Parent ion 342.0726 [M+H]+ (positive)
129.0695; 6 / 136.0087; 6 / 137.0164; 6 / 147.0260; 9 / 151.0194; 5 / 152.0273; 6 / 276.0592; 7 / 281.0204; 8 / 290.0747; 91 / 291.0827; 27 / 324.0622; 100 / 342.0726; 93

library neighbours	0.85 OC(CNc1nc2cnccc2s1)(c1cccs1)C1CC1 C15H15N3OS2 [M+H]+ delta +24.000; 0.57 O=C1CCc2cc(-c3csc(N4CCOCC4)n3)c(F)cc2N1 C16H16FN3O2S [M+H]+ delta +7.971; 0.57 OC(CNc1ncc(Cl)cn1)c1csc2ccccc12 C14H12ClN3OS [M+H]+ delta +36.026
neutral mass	341.0657
formula	C17H15N3OS2
smiles	CC(O)(CNc1nc2cnccc2s1)c1cc2ccccc2s1
instrument	Orbitrap ID-X
collision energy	stepped or merged NCE 20/30/60
